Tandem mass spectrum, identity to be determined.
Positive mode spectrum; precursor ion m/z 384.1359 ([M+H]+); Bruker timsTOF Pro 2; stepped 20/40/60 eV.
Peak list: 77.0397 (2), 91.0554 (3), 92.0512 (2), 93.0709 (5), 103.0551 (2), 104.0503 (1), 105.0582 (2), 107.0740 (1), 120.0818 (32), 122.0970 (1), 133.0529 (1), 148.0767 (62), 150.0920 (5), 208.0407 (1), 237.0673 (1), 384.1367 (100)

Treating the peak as [M+H]+ leaves a neutral of 384.1359 - 1.0073 = 383.1286 Da.
formula_candidates=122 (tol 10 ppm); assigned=C18H20F3N3OS; error=+1.8 ppm; rdbe=9
Working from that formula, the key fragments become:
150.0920 C9H12NO+, loss of C9H9F3N2S
148.0767 C9H10NO+, loss of C9H11F3N2S
Bond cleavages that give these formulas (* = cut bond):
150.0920 *C(=O)c1ccc(CC)nc1C
148.0767 *C(=O)c1ccc(CC)nc1C
Answer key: 6-ethyl-2-methyl-3-{3-[4-(trifluoromethyl)-1,3-thiazol-2-yl]piperidine-1-carbonyl}pyridine (C18H20F3N3OS); SMILES CCc1ccc(C(=O)N2CCCC(c3nc(C(F)(F)F)cs3)C2)c(C)n1
